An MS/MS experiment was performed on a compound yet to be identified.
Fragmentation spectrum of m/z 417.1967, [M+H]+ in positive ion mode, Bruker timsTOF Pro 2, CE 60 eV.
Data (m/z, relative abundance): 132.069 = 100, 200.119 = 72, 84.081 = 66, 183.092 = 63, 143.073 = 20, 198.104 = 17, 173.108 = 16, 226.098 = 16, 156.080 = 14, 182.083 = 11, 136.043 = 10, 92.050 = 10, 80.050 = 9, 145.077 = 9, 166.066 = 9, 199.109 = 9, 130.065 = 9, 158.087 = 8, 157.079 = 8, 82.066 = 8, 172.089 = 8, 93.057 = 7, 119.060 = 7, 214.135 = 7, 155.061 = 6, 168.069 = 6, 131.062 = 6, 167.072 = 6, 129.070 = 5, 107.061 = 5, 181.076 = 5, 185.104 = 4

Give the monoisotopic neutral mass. 416.1882
How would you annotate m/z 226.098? C13H12N3O+
Identify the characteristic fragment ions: 84.081 = tetrahydropyridinium (piperidine type)
What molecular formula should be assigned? C21H28N4O3S
SMILES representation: CCCS(=O)(=O)N1CCCC(C(=O)Nc2c3c(nn2-c2ccccc2)CCC3)C1
